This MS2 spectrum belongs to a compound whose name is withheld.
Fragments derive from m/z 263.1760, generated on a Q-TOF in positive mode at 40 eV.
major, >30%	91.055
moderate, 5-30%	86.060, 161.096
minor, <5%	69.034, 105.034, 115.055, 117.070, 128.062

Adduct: [M+H]+
Formula: C15H22N2O2
Smiles: c1ccccc1C(NC(=O)CCCN)C1CCCO1
